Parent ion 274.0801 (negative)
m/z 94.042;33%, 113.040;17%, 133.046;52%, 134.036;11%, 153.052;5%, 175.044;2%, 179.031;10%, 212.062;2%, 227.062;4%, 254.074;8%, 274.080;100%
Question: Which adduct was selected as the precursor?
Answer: [M-H]-
Question: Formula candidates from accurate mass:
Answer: C14H11F2N3O (+1.3 ppm), C6H15F2N5O3S (+3.7 ppm), C9H20ClFNO3P (+7.4 ppm); 29 CHNOPSFCl formulas within 10 ppm
Question: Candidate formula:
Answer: C14H11F2N3O
Question: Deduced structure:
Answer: C1C(C(=O)Nc2cnccn2)C1c1ccc(F)cc1F
Question: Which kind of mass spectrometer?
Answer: Bruker timsTOF Pro 2
Question: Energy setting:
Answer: 20/40/60 eV combined
Question: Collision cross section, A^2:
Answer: 163.9
